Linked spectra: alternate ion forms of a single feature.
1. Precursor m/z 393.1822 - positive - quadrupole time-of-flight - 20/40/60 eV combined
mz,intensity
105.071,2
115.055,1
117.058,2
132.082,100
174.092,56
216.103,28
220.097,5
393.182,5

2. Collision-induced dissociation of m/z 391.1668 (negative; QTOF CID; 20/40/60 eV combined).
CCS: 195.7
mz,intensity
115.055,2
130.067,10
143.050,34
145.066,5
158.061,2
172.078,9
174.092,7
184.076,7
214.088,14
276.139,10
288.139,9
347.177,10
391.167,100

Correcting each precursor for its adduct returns 392.1749 from 393.1822 as [M+H]+, 392.1741 from 391.1668 as [M-H]-.
Question: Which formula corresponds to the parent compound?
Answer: C23H24N2O4
Question: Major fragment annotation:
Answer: from the [M-H]- precursor, 347.177 C22H23N2O2-, 276.139 C19H18NO-, 214.088 C13H12NO2-, 143.050 C10H7O-, 130.067 C9H8N-
Question: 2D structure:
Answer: CC(=O)N1CCc2ccccc2C1CC(=O)N1CCc2c(cccc2C(=O)O)C1
Question: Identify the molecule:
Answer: 2-[2-(2-acetyl-1,2,3,4-tetrahydroisoquinolin-1-yl)acetyl]-1,2,3,4-tetrahydroisoquinoline-5-carboxylic acid
